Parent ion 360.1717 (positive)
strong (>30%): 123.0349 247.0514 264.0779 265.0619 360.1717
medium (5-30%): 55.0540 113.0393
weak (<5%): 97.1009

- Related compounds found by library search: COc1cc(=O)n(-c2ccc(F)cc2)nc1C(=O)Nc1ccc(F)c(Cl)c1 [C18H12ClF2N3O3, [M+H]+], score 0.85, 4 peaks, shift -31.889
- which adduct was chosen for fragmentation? [M+H]+
- Formula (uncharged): C19H22FN3O3
- Product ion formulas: 265.0619 C15H9N2O3+, 264.0779 C12H11FN3O3+, 247.0514 C12H8FN2O3+
- Assigned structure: COc1cc(=O)n(-c2ccc(F)cc2)nc1C(=O)NC1CCCCCC1
- MS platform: Orbitrap ID-X
- Energy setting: stepped or merged NCE 20/30/60
